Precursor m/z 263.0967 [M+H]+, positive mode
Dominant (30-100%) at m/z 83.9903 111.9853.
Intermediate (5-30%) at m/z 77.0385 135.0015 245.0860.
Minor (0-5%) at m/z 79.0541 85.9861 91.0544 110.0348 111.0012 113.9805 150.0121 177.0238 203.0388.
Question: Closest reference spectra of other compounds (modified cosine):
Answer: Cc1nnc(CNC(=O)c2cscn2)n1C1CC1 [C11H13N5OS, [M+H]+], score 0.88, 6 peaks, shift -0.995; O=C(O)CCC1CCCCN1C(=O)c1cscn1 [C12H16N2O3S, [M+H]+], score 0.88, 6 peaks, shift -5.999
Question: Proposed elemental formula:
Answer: C12H14N4OS
Question: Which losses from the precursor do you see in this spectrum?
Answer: H2O (water) to 245.0860
Question: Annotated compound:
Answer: N-(5-cyclopentyl-1H-pyrazol-3-yl)-1,3-thiazole-4-carboxamide
Question: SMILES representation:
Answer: n1cscc1C(=O)Nc1cc(C2CCCC2)[nH]n1
Question: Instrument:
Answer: Bruker timsTOF Pro 2
Question: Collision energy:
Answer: 60 eV
Question: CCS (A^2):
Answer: 161.1
